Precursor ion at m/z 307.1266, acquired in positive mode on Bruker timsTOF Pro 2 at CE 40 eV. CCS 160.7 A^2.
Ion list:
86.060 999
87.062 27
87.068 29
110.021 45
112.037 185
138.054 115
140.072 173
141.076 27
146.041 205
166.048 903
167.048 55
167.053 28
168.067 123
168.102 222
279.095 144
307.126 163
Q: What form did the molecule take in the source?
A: [M+H-CH3OH]+
Q: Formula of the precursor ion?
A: C13H18F3N2O3+
Q: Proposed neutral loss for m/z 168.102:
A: C4H4F3NO
Q: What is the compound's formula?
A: C14H21F3N2O4
Q: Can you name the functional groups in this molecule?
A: amide; lactam; methoxy; morpholine; trifluoromethyl
Q: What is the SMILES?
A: COCCC1COCCN1C(=O)C1CC(=O)N(CC(F)(F)F)C1
